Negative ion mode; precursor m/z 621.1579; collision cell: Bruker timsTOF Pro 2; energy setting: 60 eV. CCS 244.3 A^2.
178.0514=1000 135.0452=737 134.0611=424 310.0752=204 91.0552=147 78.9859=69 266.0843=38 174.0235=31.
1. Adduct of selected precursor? [2M-H]-
2. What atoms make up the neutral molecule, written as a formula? C14H17NO5S
3. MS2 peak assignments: 310.0752 C14H16NO5S-; 178.0514 C9H8NO3-; 135.0452 C8H7O2-; 134.0611 C8H8NO-; 91.0552 C7H7-
4. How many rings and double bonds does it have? 7
5. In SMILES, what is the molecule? O=C(Cc1cccc(C(=O)O)c1)NC1CCCS(=O)(=O)C1
